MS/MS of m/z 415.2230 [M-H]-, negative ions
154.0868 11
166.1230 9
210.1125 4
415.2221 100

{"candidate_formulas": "C23H32N2O5 (-2.0 ppm), C23H35ClF2O2 (+2.2 ppm), C22H38FO2PS (-2.7 ppm); 43 CHNOPSFCl formulas within 5 ppm", "formula": "C23H32N2O5", "fragments": "210.1125 C11H16NO3-, 166.1230 C10H16NO-, 154.0868 C8H12NO2-", "rdbe": "9", "class": "Organic acids and derivatives > Carboxylic acids and derivatives > Amino acids, peptides, and analogues", "smiles": "CCOC(=O)C(CCc1ccccc1)NC(C)C(=O)N1C(C(=O)O)CC2CCCC21", "name": "Ramipril (Altace)", "instrument": "Orbitrap ID-X", "collision_energy": "NCE 20"}
